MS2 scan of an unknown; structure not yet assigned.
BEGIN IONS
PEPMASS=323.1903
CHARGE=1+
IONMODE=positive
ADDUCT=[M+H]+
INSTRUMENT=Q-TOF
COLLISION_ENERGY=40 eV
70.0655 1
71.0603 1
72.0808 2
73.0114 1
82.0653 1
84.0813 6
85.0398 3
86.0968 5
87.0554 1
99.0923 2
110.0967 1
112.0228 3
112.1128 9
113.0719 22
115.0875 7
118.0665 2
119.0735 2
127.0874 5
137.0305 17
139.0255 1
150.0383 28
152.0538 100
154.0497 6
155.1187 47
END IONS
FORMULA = C16H26N4OS
SMILES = CCN(CCNC(=O)NC(c1ncc(C)s1)C1CC1)C1CC1
